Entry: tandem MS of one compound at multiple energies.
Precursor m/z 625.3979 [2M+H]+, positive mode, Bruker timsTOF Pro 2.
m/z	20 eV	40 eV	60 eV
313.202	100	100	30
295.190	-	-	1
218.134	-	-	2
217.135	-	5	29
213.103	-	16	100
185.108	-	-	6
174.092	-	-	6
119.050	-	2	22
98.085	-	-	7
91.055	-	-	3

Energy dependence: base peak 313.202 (C18H25N4O+) at low CE -> 213.103 (C13H13N2O+) at high CE.
formula	C18H24N4O
smiles	c1(C)cc(C)nn1Cc1cccc(C(=O)N2CCNC(C)C2)c1
name	1-{3-[(3,5-dimethyl-1H-pyrazol-1-yl)methyl]benzoyl}-3-methylpiperazine
